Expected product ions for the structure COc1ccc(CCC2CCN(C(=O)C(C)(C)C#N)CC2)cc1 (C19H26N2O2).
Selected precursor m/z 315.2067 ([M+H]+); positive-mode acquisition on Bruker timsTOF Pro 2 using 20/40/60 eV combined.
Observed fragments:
77.039; 8 C6H5+
91.055; 13 C7H7+
121.065; 100 C8H9O+
147.081; 17 C10H11O+
161.097; 10 C11H13O+
203.144; 10 C14H19O+
246.150; 14 C15H20NO2+
315.207; 75 C19H27N2O2+
CCS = 183.5
